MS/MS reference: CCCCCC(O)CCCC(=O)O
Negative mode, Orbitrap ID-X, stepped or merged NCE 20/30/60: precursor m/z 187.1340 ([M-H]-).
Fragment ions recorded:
57.0342  0.030
71.0498  0.161
99.0811  0.172
113.0969  0.126
141.1282  0.489
169.1234  0.054
185.1180  0.045
187.1336  1.000
